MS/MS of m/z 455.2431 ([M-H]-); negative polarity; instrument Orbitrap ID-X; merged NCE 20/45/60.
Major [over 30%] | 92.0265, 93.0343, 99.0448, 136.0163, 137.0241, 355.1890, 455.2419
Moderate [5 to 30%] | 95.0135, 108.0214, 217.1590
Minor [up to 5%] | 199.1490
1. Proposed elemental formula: C27H36O6
2. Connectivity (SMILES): CC=C(C)C(=O)OC1C=C(C)CC(OC(=O)c2ccc(O)cc2)C2C1(C)CCC2(O)C(C)C
3. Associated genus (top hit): Ferula
